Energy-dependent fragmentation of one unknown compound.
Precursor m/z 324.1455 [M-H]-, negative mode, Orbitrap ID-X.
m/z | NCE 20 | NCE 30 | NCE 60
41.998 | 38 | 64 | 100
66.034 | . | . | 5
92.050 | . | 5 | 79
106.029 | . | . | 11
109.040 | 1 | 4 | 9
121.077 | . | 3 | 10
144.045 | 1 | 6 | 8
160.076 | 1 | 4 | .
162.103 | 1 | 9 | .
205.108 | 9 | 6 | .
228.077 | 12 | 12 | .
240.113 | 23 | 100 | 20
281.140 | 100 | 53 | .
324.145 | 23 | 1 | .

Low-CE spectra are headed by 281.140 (C16H17N4O-); high-CE spectra are headed by 41.998 (CNO-).
Annotated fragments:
281.140 C16H17N4O-, 228.077 C12H10N3O2-, 92.050 C6H6N-, 41.998 CNO-
Q: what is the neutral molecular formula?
C17H19N5O2
Inferred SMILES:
CC1=C(C(=O)Nc2ccccc2)C(c2cn(C)nc2C)NC(=O)N1
Known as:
4-(1,3-dimethyl-1H-pyrazol-4-yl)-6-methyl-2-oxo-N-phenyl-1,2,3,4-tetrahydro-5-pyrimidinecarboxamide
